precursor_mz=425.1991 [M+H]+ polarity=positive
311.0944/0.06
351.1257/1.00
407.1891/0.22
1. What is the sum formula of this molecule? C25H29ClN2O2
2. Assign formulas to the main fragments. 407.1891 C25H28ClN2O+, 351.1257 C21H20ClN2O+, 311.0944 C18H16ClN2O+
3. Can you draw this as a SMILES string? COc1ccccc1-n1nc(C2CC(C)(C)OC(C)(C)C2)cc1-c1ccc(Cl)cc1
4. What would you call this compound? Cav 2.2 blocker 1
5. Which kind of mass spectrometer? Orbitrap ID-X
6. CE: NCE 30%
